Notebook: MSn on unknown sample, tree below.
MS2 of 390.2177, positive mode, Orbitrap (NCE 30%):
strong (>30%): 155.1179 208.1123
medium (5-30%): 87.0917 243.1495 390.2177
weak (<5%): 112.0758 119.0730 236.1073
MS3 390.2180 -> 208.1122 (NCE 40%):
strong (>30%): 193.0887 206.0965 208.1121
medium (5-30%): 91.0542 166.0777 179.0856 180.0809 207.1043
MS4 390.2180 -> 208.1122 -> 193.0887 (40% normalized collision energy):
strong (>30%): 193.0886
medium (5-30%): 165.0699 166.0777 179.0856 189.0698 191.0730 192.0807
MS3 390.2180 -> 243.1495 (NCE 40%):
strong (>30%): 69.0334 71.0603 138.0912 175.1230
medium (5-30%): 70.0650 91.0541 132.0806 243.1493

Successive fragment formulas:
C24H28N3O2+ -(C9H14N2O2)-> C15H14N+ -(CH3)-> C14H11N+
C24H28N3O2+ -(C9H9NO)-> C15H19N2O+
Ionization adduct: [M+H]+. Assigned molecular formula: C24H27N3O2. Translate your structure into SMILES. O=C(C1CC1)N1CCN(C(=O)C(c2ccccc2)N2CCc3ccccc32)CC1.
